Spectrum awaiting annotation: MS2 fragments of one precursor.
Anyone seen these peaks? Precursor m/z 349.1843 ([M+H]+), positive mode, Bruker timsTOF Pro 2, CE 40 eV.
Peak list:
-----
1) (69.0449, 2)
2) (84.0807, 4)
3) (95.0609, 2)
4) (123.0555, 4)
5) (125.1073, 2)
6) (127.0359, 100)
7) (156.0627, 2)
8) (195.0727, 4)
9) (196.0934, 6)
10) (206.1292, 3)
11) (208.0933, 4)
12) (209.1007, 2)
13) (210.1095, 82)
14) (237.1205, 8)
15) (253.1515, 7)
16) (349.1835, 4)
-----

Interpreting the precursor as [M+H]+ gives M = 349.1843 - 1.0073, i.e. 348.1770 Da.
42 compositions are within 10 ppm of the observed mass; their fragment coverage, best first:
C18H22F2N4O +2.5 ppm, 100%
C13H28N6OS2 +1.2 ppm, 99%
C12H24N6O6 +3.7 ppm, 99%
C13H25FN6O2S +7.6 ppm, 99%
Note: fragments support C18H22F2N4O best. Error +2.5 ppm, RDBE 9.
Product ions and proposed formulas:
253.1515 C14H19F2N2+, loss of C4H4N2O
237.1205 C13H15F2N2+, loss of C5H8N2O
210.1095 C12H14F2N+, loss of C6H9N3O
208.0933 C12H12F2N+, loss of C6H11N3O
196.0934 C11H12F2N+, loss of C7H11N3O
195.0727 C10H9F2N2+, loss of C8H14N2O
127.0359 C7H5F2+, loss of C11H18N4O
123.0555 C6H7N2O+, loss of C12H16F2N2
84.0807 C5H10N+, loss of C13H13F2N3O; tetrahydropyridinium (piperidine type)
Each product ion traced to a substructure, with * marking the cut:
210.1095 *C1CCCN(Cc2c(F)cccc2F)C1
208.0933 *C1CCCN(Cc2c(F)cccc2F)C1
196.0934 *CCCN(C*)Cc1c(F)cccc1F
127.0359 *Cc1c(F)cccc1F
Result: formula C18H22F2N4O, SMILES CC(C(=O)NC1CCCN(Cc2c(F)cccc2F)C1)n1ccnc1
Chiral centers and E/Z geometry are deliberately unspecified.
